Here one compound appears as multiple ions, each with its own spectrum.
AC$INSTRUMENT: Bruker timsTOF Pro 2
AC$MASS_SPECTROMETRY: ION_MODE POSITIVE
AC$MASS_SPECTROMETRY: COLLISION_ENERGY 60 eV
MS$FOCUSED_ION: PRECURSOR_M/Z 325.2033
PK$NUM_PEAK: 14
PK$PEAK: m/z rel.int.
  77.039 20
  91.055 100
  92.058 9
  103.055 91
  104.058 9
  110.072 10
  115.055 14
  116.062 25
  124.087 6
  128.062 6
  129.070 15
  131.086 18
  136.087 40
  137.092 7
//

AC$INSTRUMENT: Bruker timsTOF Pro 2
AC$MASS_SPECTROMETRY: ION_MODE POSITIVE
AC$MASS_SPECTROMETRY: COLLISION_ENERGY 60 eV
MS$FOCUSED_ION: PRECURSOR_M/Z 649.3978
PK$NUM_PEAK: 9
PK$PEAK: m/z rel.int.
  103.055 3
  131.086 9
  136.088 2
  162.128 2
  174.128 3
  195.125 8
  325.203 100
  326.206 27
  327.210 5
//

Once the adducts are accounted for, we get 324.1960 from 325.2033 as [M+H]+, 324.1953 from 649.3978 as [2M+H]+.
Question: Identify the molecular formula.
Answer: C19H24N4O
Question: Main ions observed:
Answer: from the [2M+H]+ precursor, 325.203 C19H25N4O+, 195.125 C9H15N4O+, 131.086 C10H11+
Question: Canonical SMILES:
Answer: Cc1nnc2n1CC(C(=O)N(C)CC1(c3ccccc3)CC1)CC2
Question: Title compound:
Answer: N,3-dimethyl-N-[(1-phenylcyclopropyl)methyl]-5H,6H,7H,8H-[1,2,4]triazolo[4,3-a]pyridine-6-carboxamide
